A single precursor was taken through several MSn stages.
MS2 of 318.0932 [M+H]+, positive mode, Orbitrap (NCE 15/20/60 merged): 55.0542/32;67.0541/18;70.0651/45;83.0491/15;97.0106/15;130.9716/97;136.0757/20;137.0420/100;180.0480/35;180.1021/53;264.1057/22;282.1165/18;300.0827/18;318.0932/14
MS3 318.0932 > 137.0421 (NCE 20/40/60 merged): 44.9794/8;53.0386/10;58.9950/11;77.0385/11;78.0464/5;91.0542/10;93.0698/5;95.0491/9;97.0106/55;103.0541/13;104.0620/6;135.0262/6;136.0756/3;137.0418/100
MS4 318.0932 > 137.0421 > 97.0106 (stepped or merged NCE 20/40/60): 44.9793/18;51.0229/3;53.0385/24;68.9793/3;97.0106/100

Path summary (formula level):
C14H21ClNO3S+ -(C6H12ClNO3)-> C8H9S+ -(C3H4)-> C5H5S+
Candidate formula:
C14H20ClNO3S
Compound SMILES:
C1CCC1(O)C(O)C(=O)NCCCCc1ccc(Cl)s1
